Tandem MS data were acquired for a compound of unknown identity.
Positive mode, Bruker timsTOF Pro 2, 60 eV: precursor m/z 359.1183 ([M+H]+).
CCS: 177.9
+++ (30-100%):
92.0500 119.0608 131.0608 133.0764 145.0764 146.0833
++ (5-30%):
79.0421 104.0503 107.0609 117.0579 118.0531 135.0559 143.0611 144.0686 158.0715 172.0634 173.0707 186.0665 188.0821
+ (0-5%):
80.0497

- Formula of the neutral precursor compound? C17H18N4O3S
- Which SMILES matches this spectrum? CS(=O)(=O)Cc1nc2ccccc2n1CC(=O)NCc1ccccn1
